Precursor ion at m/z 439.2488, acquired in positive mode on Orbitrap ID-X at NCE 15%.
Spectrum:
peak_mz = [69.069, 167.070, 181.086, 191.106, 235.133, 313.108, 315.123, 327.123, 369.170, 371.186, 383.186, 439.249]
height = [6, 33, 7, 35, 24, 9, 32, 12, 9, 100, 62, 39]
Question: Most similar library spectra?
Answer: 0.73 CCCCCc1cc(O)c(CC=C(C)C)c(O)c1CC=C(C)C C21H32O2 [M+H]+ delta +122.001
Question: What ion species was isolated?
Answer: [M+H]+
Question: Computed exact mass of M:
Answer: 438.2406
Question: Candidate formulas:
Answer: C27H34O5 (+2.1 ppm), C25H36F2O2S (+2.5 ppm), C21H36F2O7 (-3.2 ppm); 43 CHNOPSFCl formulas within 5 ppm
Question: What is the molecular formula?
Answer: C27H34O5
Question: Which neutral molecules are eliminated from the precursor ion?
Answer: C4H8 (butene) to 383.186; C5H8 (isoprene (C5H8)) to 371.186
Question: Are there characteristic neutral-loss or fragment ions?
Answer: 69.069 = prenyl cation
Question: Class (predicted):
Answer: O-methylated isoflavonoids
Question: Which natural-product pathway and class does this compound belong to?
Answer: Shikimates and Phenylpropanoids; Isoflavonoids; Isoflavanones
Question: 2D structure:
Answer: COc1cc2c(c(OC)c1CC=C(C)C)CC(c1ccc(O)c(CC=C(C)C)c1O)CO2
Question: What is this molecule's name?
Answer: Licorisoflavan A
